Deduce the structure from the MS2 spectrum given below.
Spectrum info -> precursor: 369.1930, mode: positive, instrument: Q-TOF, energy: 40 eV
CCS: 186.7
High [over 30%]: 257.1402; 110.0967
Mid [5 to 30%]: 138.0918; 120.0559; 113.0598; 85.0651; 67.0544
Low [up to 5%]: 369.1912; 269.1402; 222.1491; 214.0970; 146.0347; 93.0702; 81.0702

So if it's [M+H]+, the molecule itself is 369.1930 - 1.0073 = 368.1857 Da.
Of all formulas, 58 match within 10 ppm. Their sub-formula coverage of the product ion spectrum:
C13H24N10OS +0.5 ppm, 100%
C18H29N2O4P -2.1 ppm, 100%
C20H24N4O3 +2.4 ppm, 100%
Candidates C20H24N4O3 and C13H24N10OS share identical fragment coverage; final call C20H24N4O3 (+2.4 ppm, RDBE 11).
Given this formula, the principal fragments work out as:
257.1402 C14H17N4O+, loss of C6H8O2
138.0918 C8H12NO+, loss of C12H13N3O2
120.0559 C6H6N3+, loss of C14H19NO3
113.0598 C6H9O2+, loss of C14H16N4O
110.0967 C7H12N+, loss of C13H13N3O3
85.0651 C5H9O+, loss of C15H16N4O2
67.0544 C5H7+, loss of C15H18N4O3
Hence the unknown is O=C(C1CCCOC1)N1CC2CCCC2(c2nc(-c3cccnc3)no2)C1, corresponding to C20H24N4O3.
